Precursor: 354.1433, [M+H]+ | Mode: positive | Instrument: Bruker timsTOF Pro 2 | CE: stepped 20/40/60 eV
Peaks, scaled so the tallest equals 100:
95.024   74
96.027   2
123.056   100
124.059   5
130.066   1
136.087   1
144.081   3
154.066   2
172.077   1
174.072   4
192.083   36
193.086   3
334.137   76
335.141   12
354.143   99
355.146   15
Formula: C17H18F3N3O2
Smiles: CCn1cc(C(=O)N2CC(O)CC2c2ccccc2C(F)(F)F)cn1
Name: 1-(1-ethyl-1H-pyrazole-4-carbonyl)-5-[2-(trifluoromethyl)phenyl]pyrrolidin-3-ol
